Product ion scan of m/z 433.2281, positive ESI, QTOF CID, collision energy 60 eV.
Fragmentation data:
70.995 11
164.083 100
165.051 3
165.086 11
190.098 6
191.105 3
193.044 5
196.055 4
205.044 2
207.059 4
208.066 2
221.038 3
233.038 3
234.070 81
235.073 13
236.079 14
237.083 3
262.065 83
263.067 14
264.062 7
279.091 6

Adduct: [M+H]+
Formula: C22H32N4O3S
Smiles: Cc1nc(-c2c(C)c(C)nn(C)c2=O)sc1C(=O)NCC1CCCOC1C(C)(C)C
